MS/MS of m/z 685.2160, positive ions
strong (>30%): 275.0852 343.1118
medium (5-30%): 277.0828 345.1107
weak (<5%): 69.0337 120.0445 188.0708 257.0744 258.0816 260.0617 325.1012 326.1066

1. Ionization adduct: [2M+H]+
2. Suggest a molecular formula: C18H18N2O3S
3. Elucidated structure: CS(=O)c1ccc(NC(=O)c2cccc(NC(=O)C3CC3)c2)cc1
4. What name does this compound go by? 3-cyclopropaneamido-N-(4-methanesulfinylphenyl)benzamide
5. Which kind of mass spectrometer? Bruker timsTOF Pro 2
6. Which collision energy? 20/40/60 eV combined
7. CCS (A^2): 249.4
